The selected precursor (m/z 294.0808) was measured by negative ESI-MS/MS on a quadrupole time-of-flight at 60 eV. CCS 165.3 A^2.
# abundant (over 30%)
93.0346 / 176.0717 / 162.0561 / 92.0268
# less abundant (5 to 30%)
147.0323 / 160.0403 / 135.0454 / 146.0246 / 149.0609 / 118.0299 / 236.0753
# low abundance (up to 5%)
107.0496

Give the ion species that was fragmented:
[M-H]-
Exact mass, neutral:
295.0878
Ion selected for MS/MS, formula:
C14H16NO4S-
Label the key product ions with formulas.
176.0717 C10H10NO2-, 162.0561 C9H8NO2-, 93.0346 C6H5O-
Fragment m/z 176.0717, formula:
C10H10NO2-
The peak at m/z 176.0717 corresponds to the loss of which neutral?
C4H6O2S
Elemental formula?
C14H17NO4S
Unsaturation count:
7
Identify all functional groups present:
carboxylic acid; amide; thioether; benzene ring
Candidate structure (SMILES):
CC1CN(C(=O)c2cccc(OCC(=O)O)c2)CCS1
